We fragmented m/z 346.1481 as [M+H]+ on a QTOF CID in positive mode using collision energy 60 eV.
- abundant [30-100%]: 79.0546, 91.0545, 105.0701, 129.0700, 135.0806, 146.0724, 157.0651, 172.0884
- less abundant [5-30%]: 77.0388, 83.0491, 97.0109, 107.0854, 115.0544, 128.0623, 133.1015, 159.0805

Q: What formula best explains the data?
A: C19H23NO3S
Q: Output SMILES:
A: Cc1ccc(CNC(=O)Cc2cccs2)c(OCC2CCOC2)c1
